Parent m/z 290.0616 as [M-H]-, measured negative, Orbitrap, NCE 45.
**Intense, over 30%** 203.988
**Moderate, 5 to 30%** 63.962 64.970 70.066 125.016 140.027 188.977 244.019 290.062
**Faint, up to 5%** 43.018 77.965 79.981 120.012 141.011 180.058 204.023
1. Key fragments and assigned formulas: 244.019 C10H11ClNO2S-, 203.988 C7H7ClNO2S-, 188.977 C7H6ClO2S-, 64.970 HO2S-, 63.962 O2S-
2. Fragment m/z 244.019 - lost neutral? C2H6O
3. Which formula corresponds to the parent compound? C12H18ClNO3S
4. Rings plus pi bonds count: 4
5. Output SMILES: CCC(CCO)NS(=O)(=O)c1cccc(Cl)c1C
